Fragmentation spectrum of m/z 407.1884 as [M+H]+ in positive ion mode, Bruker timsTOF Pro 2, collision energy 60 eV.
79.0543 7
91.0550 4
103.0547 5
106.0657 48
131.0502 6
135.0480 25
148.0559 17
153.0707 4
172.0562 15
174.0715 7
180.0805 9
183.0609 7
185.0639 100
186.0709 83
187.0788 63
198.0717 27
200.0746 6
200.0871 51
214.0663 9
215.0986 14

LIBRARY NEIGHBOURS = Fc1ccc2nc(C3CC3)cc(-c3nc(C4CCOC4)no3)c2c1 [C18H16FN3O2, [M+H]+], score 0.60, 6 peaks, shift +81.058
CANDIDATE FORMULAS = C23H23FN4O2 (+1.5 ppm), C19H28F2O7 (+2.0 ppm), C18H21F3N8 (-7.4 ppm); 126 CHNOPSFCl formulas within 10 ppm
FORMULA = C23H23FN4O2
SMILES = NC(=O)NC(CC(=O)N1CC=C(c2c[nH]c3cc(F)ccc23)CC1)c1ccccc1
